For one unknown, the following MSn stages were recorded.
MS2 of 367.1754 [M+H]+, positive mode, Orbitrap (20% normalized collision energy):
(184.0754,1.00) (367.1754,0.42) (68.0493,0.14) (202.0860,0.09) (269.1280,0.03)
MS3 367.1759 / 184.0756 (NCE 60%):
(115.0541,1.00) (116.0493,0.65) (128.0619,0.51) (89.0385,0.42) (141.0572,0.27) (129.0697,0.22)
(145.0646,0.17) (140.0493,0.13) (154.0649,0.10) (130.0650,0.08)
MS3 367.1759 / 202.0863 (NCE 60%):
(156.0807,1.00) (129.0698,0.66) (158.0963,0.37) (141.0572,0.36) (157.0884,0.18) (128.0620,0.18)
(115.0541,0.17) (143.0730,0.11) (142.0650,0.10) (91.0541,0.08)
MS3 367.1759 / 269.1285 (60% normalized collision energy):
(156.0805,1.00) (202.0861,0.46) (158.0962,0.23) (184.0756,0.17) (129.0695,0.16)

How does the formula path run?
C20H23N4O3+, minus C8H13N3O2 gives C12H10NO+
C20H23N4O3+, minus C4H6N2O gives C16H17N2O2+
1. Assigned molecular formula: C20H22N4O3
2. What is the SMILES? CCc1nnc(C2CC(O)CN2C(=O)c2cc3ccc(C)cc3nc2C)o1
